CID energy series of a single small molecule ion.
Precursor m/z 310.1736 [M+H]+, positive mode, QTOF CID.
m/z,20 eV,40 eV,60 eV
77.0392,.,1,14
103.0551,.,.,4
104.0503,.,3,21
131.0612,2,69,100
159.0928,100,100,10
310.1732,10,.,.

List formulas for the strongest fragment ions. 104.0503 C4H7FNO+, 77.0392 C3H6FO+
Q: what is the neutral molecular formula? C16H21F2N3O
Best-matching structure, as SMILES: CCn1nc(CN2CCC(O)(C(F)F)CC2)c2ccccc21
